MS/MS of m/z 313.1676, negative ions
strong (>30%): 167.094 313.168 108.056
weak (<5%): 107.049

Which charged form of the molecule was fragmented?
[M-H]-
Deduce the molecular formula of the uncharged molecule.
C17H22N4O2
Assigned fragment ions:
167.094 C7H11N4O-, 108.056 C5H6N3-
What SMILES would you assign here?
Cc1ccc(C)c(CC(=O)NCC2CCC(c3ncn[nH]3)O2)c1
Instrument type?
Bruker timsTOF Pro 2
Which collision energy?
20/40/60 eV combined
CCS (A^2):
174.8
